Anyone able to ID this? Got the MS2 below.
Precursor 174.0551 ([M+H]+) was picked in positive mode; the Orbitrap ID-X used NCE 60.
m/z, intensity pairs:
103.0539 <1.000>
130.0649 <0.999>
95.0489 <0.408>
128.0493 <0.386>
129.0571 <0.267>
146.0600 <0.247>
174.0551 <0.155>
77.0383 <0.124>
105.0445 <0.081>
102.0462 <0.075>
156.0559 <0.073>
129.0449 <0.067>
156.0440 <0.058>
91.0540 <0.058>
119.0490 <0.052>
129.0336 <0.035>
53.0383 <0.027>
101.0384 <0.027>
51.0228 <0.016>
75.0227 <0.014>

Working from [M+H]+: M = 174.0551 - 1.0073 = 173.0478 Da.
Accurate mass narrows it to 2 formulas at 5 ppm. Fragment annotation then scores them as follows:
C10H7NO2 +0.8 ppm, 94%
C5H10F3NS -4.5 ppm, 0%
m/z 130.0649 unexplained by C5H10F3NS; explained by C10H7NO2 as C9H8N+.
Highest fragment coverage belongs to C10H7NO2, which deviates by +0.8 ppm and has RDBE 8.
Consistent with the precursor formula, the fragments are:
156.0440 C10H6NO+, loss of water (H2O)
146.0600 C9H8NO+, loss of carbon monoxide (CO)
130.0649 C9H8N+, loss of carbon dioxide (CO2)
129.0571 C9H7N+, loss of CHO2
128.0493 C9H6N+, loss of formic acid (or H2O + CO) (CH2O2)
77.0383 C6H5+, loss of C4H3NO2; phenyl
For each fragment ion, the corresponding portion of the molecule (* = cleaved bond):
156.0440 *C(=O)c1cccc2cnccc12
130.0649 *c1cccc2cnccc12
129.0571 *c1cccc2cnccc12
128.0493 *c1cccc2cnccc12
It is Isoquinoline-5-carboxylic acid, C10H7NO2; SMILES string O=C(O)c1cccc2cnccc12.
